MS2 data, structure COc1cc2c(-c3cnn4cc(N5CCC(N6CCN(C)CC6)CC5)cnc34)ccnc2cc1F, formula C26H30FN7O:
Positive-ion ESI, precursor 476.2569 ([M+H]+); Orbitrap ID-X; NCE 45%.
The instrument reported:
strong (>30%): 55.0542 98.0838 139.1229 322.1110 350.1425 376.1583 476.2585
medium (5-30%): 82.0652 308.1077
